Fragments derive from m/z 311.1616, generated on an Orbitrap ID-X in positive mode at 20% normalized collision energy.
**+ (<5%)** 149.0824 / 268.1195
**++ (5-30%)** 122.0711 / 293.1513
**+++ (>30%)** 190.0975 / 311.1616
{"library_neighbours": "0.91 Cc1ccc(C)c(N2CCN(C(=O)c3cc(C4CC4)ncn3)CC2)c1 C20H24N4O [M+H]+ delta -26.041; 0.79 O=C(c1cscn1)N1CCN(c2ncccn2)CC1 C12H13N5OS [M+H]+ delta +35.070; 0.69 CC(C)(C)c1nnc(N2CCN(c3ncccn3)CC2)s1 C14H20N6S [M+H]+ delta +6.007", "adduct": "[M+H]+", "neutral_mass": "310.1542", "candidate_formulas": "C16H18N6O (+0.4 ppm), C8H20ClFN10 (-0.6 ppm), C14H28FO2PS (+3.7 ppm), C11H18F4N6 (+4.6 ppm); 18 CHNOPSFCl formulas within 5 ppm", "formula": "C16H18N6O", "fragments": "293.1513 C16H17N6+; 190.0975 C10H12N3O+; 122.0711 C6H8N3+", "smiles": "O=C(c1cc(C2CC2)ncn1)N1CCN(c2ncccn2)CC1"}
